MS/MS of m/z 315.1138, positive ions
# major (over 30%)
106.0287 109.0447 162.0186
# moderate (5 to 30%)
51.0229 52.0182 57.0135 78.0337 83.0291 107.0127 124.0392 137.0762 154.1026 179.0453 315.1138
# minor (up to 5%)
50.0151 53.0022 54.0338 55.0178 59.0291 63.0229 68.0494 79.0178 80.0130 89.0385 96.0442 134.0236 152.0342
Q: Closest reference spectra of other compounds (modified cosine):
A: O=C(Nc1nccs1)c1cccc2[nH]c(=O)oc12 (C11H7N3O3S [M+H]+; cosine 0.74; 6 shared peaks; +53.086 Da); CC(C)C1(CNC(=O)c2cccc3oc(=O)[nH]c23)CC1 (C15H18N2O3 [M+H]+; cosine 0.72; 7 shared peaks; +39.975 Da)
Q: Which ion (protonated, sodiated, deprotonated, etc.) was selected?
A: [M+H]+
Q: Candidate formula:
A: C17H15FN2O3
Q: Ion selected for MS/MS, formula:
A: C17H16FN2O3+
Q: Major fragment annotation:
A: 179.0453 C8H7N2O3+; 162.0186 C8H4NO3+; 154.1026 C9H13FN+; 109.0447 C7H6F+; 106.0287 C6H4NO+
Q: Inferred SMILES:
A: CC(CNC(=O)c1cccc2[nH]c(=O)oc12)c1cccc(F)c1
Q: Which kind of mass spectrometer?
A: Orbitrap ID-X, MSn scans merged into one pseudo-MS2
Q: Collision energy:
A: NCE 20/30/40/60 merged
